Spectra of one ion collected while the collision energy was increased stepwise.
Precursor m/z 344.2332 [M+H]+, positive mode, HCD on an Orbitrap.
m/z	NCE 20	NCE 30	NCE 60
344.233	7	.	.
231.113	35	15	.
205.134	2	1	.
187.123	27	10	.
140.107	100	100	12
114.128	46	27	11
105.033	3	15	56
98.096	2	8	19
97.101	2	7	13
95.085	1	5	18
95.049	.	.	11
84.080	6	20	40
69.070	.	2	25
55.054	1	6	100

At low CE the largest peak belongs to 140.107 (C8H14NO+); by high CE, 55.054 (C4H7+) is largest.
Provide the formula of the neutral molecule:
C20H29N3O2
Molecular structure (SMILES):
N1(C(=O)c2ccccc2)CCC(NC(=O)N2CCCC2C(C)C)CC1
Substance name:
N-(1-benzoylpiperidin-4-yl)-2-(propan-2-yl)pyrrolidine-1-carboxamide
